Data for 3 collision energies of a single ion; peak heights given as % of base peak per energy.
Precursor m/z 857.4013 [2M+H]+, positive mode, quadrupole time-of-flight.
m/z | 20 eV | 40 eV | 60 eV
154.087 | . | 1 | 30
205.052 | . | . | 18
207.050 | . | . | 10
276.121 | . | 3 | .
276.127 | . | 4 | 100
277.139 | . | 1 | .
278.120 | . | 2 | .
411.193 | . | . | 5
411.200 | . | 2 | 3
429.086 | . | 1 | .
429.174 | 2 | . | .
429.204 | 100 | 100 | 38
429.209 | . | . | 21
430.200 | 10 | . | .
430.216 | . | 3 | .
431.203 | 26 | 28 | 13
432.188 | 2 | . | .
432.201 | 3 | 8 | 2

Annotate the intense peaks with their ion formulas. 276.127 C15H19ClN3+, 205.052 C11H10ClN2+, 154.087 C8H12NO2+. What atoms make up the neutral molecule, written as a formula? C23H29ClN4O2. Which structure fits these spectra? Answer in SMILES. CC1(C)Cc2c(cnn2-c2ccccc2Cl)CN(C(=O)CCC2(C)CCC(=O)N2)C1.
